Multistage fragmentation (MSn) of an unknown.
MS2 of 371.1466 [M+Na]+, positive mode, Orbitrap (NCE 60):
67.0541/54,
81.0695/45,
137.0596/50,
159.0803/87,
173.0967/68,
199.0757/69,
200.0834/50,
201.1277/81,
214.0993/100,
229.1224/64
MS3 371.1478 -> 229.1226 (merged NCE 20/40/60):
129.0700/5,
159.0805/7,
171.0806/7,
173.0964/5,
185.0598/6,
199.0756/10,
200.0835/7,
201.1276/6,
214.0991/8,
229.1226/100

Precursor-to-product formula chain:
C19H24NaO6+ -(C4H7NaO4)-> C15H17O2+
1. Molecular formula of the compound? C19H24O6
2. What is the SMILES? CC(=O)OC1CCC(C)C2(C)C(OC(C)=O)c3c(C)coc3C(=O)C12
